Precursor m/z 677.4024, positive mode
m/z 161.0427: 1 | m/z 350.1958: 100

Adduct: [2M+Na]+
Formula: C18H25N5O
Precursor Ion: C36H50N10NaO2+
Fragments: 350.1958 C18H25N5NaO+
Rdbe: 9
Groups: urea, benzene ring, piperidine
Smiles: CCc1ccc(C2CCCN(C(=O)NCc3ncn(C)n3)C2)cc1
Instrument: Bruker timsTOF Pro 2
Collision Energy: 40 eV
Ccs: 255.8
